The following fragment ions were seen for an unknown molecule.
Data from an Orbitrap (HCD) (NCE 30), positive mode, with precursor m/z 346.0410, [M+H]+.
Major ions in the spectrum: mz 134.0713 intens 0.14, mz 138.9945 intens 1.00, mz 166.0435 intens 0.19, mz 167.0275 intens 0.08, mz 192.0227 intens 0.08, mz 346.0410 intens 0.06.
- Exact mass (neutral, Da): 345.0339
- Loss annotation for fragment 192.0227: C8H7ClO
- Which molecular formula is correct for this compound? C16H12ClN3O2S
- Resolved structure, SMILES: Cc1ccn2c(=O)nc(SCC(=O)c3ccc(Cl)cc3)nc2c1
